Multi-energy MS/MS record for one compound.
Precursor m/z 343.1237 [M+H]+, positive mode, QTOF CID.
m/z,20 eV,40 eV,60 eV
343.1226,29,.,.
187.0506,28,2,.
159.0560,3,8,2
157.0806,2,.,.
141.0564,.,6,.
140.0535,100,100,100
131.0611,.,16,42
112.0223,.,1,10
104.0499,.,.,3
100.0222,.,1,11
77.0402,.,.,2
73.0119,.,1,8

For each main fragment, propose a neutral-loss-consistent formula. 187.0506 C10H7N2O2+, 140.0535 C7H10NS+, 131.0611 C8H7N2+, 100.0222 C4H6NS+
Elemental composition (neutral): C17H18N4O2S
What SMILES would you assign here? Cc1csc(C(C)(C)NC(=O)Cn2c(=O)cnc3ccccc32)n1
